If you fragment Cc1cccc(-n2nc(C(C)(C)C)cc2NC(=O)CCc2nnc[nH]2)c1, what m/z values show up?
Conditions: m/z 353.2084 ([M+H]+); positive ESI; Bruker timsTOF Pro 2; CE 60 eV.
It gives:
96.0562=97 = C4H6N3+, 120.0815=45, 124.0512=20 = C5H6N3O+, 130.0658=29, 132.0697=62,
133.0768=36, 147.0927=42, 157.0765=10 = C10H9N2+, 174.1039=100 = C10H12N3+, 200.1192=25 = C12H14N3+,
214.1343=73 = C13H16N3+, 230.1657=19 = C14H20N3+
Ion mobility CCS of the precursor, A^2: 190.3
